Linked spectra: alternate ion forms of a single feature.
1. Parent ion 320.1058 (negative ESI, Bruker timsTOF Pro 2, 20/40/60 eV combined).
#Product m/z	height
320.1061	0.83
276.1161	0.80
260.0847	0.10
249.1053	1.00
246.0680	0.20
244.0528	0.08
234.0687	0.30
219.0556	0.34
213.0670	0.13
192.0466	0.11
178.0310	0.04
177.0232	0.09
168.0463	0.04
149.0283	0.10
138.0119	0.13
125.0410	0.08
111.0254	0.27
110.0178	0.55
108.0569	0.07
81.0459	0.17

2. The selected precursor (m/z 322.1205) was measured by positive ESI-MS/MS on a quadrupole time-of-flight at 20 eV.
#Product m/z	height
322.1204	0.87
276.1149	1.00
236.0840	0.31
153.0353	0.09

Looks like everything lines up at 321.1131 from 320.1058 as [M-H]-, 321.1132 from 322.1205 as [M+H]+ neutral.
1. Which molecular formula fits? C15H16FN3O4
2. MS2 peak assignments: from the [M-H]- precursor, 276.1161 C14H15FN3O2-, 260.0847 C13H11FN3O2-, 246.0680 C12H9FN3O2-, 234.0687 C11H9FN3O2-, 111.0254 C6H4FO-
3. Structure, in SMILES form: COc1ccc(C(=O)Nc2cnn(C(C)(C)C(=O)O)c2)cc1F
4. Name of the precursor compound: 2-[4-(3-fluoro-4-methoxybenzamido)-1H-pyrazol-1-yl]-2-methylpropanoic acid
